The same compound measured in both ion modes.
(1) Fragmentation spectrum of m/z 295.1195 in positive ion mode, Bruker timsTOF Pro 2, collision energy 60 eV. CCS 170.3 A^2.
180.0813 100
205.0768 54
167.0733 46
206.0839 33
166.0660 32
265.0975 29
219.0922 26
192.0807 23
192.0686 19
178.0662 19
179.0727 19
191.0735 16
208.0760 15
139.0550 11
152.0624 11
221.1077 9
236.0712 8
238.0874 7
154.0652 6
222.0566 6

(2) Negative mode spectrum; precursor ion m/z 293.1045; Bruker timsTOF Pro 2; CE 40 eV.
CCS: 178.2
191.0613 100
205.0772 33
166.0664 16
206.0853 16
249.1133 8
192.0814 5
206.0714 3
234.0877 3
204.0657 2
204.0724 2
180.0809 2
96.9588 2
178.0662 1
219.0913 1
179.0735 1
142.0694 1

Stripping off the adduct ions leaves 294.1122 from 295.1195 as [M+H]+, 294.1118 from 293.1045 as [M-H]-.
Formula: C16H14N4O2
Fragments: from the [M+H]+ precursor, 180.0813 C13H10N+; 179.0727 C13H9N+; 178.0662 C13H8N+; 167.0733 C12H9N+; 166.0660 C12H8N+
Smiles: Cc1c(C=Cc2cnnn2C)nc2ccccc2c1C(=O)O
